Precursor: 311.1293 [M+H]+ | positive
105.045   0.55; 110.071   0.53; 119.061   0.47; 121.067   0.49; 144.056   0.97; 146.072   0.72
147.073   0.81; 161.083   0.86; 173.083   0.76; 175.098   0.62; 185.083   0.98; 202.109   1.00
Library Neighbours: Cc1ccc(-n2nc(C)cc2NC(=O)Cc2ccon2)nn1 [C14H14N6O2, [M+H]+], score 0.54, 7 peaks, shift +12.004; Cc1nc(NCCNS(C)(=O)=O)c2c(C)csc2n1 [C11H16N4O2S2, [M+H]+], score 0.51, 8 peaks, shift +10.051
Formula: C12H18N6O2S
Fragments: 202.109 C10H12N5+; 185.083 C10H9N4+; 173.083 C9H9N4+; 161.083 C8H9N4+; 144.056 C8H6N3+
Groups: sulfonamide, pyrazole
Smiles: Cc1cc(C)n(-c2cncc(NCCNS(C)(=O)=O)n2)n1
Instrument: Bruker timsTOF Pro 2
Collision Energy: 60 eV
Ccs: 164.9
